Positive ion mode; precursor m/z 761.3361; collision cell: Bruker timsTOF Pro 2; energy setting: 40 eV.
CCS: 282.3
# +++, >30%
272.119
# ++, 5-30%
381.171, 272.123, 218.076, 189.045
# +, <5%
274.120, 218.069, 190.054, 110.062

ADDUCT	[2M+H]+
NEUTRAL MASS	380.1649
FORMULA	C21H21FN4O2
RDBE	13
SMILES	n1(-c2ccccc2F)ccc(C(=O)N2CCC(Oc3ncccc3C)CC2)n1
NAME	2-({1-[1-(2-fluorophenyl)-1H-pyrazole-3-carbonyl]piperidin-4-yl}oxy)-3-methylpyridine
